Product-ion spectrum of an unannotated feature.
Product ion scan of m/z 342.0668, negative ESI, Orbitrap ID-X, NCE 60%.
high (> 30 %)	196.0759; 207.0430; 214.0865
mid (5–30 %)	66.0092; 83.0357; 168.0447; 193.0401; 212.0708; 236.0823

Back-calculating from [M-H]-, 342.0668 + 1.0073 yields a neutral mass of 343.0741 Da.
Within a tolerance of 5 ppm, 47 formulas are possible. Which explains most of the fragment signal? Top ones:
C15H13N5O3S +0.5 ppm, 100%
C10H16F2N3O6P -1.2 ppm, 97%
C10H13F4N5O2S +4.3 ppm, 100%
Fragment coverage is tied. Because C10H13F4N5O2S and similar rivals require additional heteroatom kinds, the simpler C15H13N5O3S is chosen (+0.5 ppm; RDBE 12).
Proposed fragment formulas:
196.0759 C13H10NO-, loss of C2H2N4O2S
83.0357 C2H3N4-, loss of C13H9NO3S
66.0092 C2N3-, loss of C13H12N2O3S
Fragments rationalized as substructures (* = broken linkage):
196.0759 *c1ccc2c3c(cccc13)C(=O)N2CC
83.0357 *Nc1ncn[nH]1
66.0092 *c1ncn[nH]1
Match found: C15H13N5O3S / CCN1C(=O)c2cccc3c(S(=O)(=O)Nc4ncn[nH]4)ccc1c23
